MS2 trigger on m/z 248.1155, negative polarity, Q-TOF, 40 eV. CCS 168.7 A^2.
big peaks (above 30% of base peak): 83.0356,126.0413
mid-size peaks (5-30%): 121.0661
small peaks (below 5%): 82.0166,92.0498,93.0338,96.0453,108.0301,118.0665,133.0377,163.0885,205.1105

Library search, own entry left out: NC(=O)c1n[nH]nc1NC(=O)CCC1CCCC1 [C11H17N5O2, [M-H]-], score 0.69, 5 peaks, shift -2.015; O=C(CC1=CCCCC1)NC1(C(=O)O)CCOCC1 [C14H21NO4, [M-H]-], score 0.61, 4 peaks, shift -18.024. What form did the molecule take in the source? [M-H]-. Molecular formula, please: C11H15N5O2. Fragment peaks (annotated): 126.0413 C3H4N5O-; 121.0661 C8H9O-; 96.0453 C5H6NO-; 93.0338 C6H5O-; 83.0356 C2H3N4-. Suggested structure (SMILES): n1nc(NC(=O)CC2=CCCCC2)c(C(N)=O)[nH]1.
